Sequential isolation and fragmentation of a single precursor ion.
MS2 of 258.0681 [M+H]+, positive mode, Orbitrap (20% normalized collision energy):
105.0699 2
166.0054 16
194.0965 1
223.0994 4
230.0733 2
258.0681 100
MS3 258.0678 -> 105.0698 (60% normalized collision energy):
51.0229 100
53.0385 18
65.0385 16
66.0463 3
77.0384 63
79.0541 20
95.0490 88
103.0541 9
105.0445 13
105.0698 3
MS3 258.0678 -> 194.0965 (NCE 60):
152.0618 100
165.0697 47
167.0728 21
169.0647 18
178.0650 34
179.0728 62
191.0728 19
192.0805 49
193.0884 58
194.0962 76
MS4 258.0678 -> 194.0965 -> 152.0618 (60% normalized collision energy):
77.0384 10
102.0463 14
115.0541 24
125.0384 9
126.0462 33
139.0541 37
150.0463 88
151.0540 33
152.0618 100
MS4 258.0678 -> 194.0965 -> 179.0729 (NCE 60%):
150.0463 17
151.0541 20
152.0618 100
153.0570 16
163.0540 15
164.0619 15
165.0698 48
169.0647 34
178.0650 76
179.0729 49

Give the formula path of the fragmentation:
C15H13ClNO+ -(CHClO)-> C14H12N+ -(C2H4N)-> C12H8+
C15H13ClNO+ -(CHClO)-> C14H12N+ -(CH3)-> C13H9N+
Empirical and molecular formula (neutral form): C15H12ClNO. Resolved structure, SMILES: Cc1ccc(C2=Nc3ccc(Cl)cc3OC2)cc1.
